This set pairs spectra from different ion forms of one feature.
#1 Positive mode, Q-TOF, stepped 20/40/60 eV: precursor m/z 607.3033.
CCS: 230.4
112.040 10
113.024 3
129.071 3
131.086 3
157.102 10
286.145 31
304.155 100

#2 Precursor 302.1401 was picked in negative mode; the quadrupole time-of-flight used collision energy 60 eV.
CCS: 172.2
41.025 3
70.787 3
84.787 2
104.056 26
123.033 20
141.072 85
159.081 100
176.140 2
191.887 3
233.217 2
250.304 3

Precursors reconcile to 303.1480 from 607.3033 as [2M+H]+, 303.1474 from 302.1401 as [M-H]-.
formula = C17H21NO4
fragments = from the [M-H]- precursor, 159.081 C11H11O-, 141.072 C11H9-, 123.033 C6H5NO2-
smiles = O=C(O)C1CC1C(=O)NCC1(c2ccccc2)CCOCC1
